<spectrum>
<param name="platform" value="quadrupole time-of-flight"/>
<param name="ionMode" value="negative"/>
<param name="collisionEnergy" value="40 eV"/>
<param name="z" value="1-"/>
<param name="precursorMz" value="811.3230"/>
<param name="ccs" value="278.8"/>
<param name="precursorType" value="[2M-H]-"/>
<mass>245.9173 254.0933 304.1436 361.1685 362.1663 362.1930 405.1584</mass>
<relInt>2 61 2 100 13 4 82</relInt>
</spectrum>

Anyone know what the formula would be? C22H22N4O4. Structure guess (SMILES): c12ccc(C(=O)N3CCC(C(=O)N(C)c4ccccc4)CC3)cc1c(C(=O)O)n[nH]2.
